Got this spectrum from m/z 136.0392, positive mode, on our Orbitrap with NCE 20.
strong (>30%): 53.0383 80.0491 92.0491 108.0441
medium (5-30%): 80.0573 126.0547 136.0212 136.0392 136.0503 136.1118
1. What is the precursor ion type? [M+H-H2O]+
2. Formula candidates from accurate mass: C7H7NO3 (-0.7 ppm), C5H9F2NS (+0.7 ppm)
3. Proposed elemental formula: C7H7NO3
4. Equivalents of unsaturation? 5
5. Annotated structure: O=C(O)c1c[nH]cc(C)c1=O
